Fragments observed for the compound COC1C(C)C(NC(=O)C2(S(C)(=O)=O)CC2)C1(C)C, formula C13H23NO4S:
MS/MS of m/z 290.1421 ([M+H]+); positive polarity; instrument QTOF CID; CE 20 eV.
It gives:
Major [> 30 %]: m/z 95.086 [C7H11+]	258.116 [C12H20NO3S+]	147.012 [C5H7O3S+]
Moderate [5–30 %]: m/z 164.037 [C5H10NO3S+]	127.113 [C8H15O+]	290.142 [C13H24NO4S+]
Minor [≤ 5 %]: m/z 260.109 [C12H20O4S+]	190.057
CCS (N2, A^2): 165.5
